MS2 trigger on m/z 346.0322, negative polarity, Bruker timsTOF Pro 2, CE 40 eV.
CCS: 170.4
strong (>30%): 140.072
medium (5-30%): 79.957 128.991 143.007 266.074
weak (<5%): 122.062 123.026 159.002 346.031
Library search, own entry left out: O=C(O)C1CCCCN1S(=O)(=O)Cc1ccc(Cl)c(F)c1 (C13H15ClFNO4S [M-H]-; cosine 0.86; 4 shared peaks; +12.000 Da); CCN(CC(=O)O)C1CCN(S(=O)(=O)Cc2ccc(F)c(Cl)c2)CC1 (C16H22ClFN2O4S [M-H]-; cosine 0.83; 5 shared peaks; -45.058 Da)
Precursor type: [M-H]-
Formulas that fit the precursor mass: C14H15ClFNO4S (+0.1 ppm), C10H5F4N7O3 (+1.4 ppm), C12H11F2N3O5S (+2.1 ppm), C10H19FNO5PS2 (-9.1 ppm); 111 CHNOPSFCl formulas within 10 ppm
Neutral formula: C14H15ClFNO4S
Top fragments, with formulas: 143.007 C7H5ClF-; 140.072 C7H10NO2-; 128.991 C6H3ClF-; 79.957 O3S-
Present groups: carboxylic acid; sulfonamide; benzene ring; pyrrolidine; aryl fluoride; aryl chloride
Top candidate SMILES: O=C(O)C1CC2CCC1N2S(=O)(=O)Cc1ccc(Cl)c(F)c1
